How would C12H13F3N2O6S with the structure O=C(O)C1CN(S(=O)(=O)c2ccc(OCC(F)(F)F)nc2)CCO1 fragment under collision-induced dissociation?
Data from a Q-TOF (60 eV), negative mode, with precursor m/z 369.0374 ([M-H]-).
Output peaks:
# mass|Relative intensity
79.982|31
92.014|59
99.006|38
107.038|27
108.033|86
143.999|29
171.997|83
176.033|52
176.056|17
214.995|24
239.995|26
255.007|100
CCS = 174.1
